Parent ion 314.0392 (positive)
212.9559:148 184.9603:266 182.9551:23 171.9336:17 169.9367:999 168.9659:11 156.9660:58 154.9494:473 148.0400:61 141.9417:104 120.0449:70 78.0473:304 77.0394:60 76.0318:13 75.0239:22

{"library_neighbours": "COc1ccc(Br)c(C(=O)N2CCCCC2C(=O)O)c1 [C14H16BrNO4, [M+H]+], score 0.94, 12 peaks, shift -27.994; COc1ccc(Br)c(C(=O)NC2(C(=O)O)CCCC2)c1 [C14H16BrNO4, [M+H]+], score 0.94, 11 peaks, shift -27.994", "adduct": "[M+H]+", "formula": "C13H16BrNO3", "fragments": "169.9367 C6H3BrO+; 154.9494 C6H4Br+; 78.0473 C6H6+", "groups": "amide, methoxy, benzene ring, aryl bromide", "smiles": "CCOC1CN(C(=O)c2cc(OC)ccc2Br)C1", "instrument": "Bruker timsTOF Pro 2", "collision_energy": "60 eV", "ccs": "161.5"}
